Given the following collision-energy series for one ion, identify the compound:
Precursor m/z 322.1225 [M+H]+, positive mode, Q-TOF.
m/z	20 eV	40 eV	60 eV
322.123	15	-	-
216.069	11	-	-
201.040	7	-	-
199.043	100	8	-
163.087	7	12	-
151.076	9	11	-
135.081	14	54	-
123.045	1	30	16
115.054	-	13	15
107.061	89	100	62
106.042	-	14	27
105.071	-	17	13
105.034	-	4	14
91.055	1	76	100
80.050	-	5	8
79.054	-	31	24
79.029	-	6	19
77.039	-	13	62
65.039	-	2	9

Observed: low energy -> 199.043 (C9H11O3S+) base peak; high energy -> 91.055 (C7H7+) base peak.
1. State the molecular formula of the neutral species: C15H19N3O3S
2. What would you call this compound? 4-ethoxy-3-methyl-N-[1-(pyrazin-2-yl)ethyl]benzene-1-sulfonamide
3. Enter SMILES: CCOc1ccc(S(=O)(=O)NC(C)c2cnccn2)cc1C
